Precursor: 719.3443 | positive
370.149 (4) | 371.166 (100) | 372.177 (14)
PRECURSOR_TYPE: [2M+Na]+
Monoisotopic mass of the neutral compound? 348.1762
What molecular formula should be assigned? C18H22F2N4O
Instrument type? Bruker timsTOF Pro 2
CE: stepped 20/40/60 eV
Collision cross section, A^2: 262.4
